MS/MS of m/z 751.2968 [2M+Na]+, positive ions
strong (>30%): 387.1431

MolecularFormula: C20H20N4O3. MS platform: Bruker timsTOF Pro 2. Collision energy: 40 eV. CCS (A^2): 282.9.
